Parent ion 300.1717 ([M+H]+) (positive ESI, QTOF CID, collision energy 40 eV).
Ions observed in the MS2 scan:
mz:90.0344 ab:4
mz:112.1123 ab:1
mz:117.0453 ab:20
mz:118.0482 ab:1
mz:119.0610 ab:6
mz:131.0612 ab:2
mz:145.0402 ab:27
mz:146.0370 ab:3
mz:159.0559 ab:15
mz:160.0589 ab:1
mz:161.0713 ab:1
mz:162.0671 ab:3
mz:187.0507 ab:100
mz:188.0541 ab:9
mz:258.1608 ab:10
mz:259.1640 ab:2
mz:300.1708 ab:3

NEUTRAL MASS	299.1634
PRECURSOR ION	C17H22N3O2+
FRAGMENTS	258.1608 C15H20N3O+, 187.0507 C10H7N2O2+, 159.0559 C9H7N2O+, 145.0402 C8H5N2O+, 117.0453 C7H5N2+
FORMULA	C17H21N3O2
RDBE	9
GROUPS	amide, benzene ring, long alkyl chain
SMILES	Cc1nc(-c2cccc(C(=O)N3CCCCCCC3)c2)no1
